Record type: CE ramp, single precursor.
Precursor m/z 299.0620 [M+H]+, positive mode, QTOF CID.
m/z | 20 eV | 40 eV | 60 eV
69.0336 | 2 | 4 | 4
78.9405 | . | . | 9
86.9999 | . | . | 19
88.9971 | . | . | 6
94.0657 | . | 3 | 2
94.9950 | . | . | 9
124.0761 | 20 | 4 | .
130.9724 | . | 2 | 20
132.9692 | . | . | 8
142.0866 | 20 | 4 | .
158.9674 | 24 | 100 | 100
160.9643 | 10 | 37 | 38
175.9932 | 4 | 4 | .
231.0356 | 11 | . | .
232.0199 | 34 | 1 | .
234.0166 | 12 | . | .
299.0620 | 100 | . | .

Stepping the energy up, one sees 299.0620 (C13H16ClN2O2S+) lose its lead to 158.9674 (C6H4ClOS+).
fragments: 231.0356 C9H12ClN2OS+; 158.9674 C6H4ClOS+; 130.9724 C5H4ClS+; 124.0761 C7H10NO+
formula: C13H15ClN2O2S
smiles: Cc1csc(C(=O)N2CC(NC(=O)C3CC3)C2)c1Cl
